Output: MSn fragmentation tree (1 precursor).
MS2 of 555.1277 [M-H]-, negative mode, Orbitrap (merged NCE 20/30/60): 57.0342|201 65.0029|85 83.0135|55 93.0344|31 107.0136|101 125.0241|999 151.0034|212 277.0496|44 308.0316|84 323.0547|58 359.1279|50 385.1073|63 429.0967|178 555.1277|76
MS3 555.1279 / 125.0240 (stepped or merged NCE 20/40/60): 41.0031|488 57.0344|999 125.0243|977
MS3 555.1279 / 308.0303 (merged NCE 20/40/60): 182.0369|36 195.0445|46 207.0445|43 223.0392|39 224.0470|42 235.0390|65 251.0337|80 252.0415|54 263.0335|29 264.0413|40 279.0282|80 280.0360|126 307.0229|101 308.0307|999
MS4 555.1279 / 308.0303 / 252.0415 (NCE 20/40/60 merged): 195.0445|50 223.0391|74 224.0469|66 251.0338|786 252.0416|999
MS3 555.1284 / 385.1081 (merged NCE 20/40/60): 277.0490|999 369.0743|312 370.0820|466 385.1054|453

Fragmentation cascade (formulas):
C31H23O10-, minus C25H18O7 gives C6H5O3-
C31H23O10-, minus C14H15O4 gives C17H8O6-, minus C2O2 gives C15H8O4-
C31H23O10-, minus C7H6O5 gives C24H17O5-
formula	C31H24O10
class	Phenylpropanoids and polyketides > Flavonoids > Biflavonoids and polyflavonoids
name	Sikokianin C
smiles	COc1ccc(C2Oc3cc(O)cc(O)c3C(=O)C2C2C(=O)c3c(O)cc(O)cc3OC2c2ccc(O)cc2)cc1
reported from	Wikstroemia indica, Wikstroemia sikokiana, Stellera chamaejasme
